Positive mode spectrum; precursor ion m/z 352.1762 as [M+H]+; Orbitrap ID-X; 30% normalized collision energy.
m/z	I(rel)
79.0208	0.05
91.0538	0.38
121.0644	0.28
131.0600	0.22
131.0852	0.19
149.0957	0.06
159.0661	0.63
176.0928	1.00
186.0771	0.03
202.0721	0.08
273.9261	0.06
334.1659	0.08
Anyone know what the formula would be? C19H21N5O2. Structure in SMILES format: CC(O)(CCc1ccccc1)C(=O)NCc1nc(-c2ccccn2)n[nH]1.
